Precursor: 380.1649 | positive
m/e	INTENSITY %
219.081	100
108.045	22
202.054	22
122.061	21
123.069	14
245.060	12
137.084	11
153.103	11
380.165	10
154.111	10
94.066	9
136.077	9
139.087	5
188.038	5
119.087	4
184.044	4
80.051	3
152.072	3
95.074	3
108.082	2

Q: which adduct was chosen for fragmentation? [M+H]+
Formula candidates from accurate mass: C15H26FN3O5S (-0.3 ppm), C18H25N3O4S (+2.8 ppm), C16H22FN7OS (-3.8 ppm), C11H19F6N7O (+5.5 ppm), C11H22FN9O3S (+6.8 ppm); 84 CHNOPSFCl formulas within 10 ppm
Deduce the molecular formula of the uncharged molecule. C18H25N3O4S
Anyone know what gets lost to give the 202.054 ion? C10H14N2O
Unsaturation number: 8
Groups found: amide; sulfone; urea; benzene ring
Putative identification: N8-methyl-N2-[2-(3-methylphenyl)ethyl]-5,5-dioxo-5lambda6-thia-2-azaspiro[3.4]octane-2,8-dicarboxamide
Write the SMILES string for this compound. CNC(=O)C1CCS(=O)(=O)C12CN(C(=O)NCCc1cccc(C)c1)C2
MS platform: Bruker timsTOF Pro 2
CE: stepped 20/40/60 eV
CCS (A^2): 187.6
